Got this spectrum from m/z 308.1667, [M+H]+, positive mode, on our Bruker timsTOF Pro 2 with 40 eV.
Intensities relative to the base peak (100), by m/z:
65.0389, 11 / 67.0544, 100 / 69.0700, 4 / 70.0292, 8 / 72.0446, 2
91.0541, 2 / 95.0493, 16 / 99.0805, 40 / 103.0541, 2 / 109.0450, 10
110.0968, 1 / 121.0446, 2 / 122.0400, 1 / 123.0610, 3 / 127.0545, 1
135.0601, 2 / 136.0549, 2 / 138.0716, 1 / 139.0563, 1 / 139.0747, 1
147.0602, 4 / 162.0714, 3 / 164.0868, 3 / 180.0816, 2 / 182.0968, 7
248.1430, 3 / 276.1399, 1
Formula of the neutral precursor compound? C17H22FNO3. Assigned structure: O=C(N1CCOC(c2ccccc2F)C1)C1(COC)CCC1.
